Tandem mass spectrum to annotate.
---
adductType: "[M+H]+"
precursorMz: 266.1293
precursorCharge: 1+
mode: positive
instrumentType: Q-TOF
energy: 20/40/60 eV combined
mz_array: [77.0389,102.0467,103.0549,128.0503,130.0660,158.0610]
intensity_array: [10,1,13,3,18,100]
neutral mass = 265.1215
precursor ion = C16H16N3O+
diagnostic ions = 130.0660 = indolylmethyl (quinolinium); 77.0389 = phenyl
formula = C16H15N3O
groups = amide, benzene ring, pyridine, indole
smiles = Cn1cc(C(=O)NCc2ccccn2)c2ccccc21
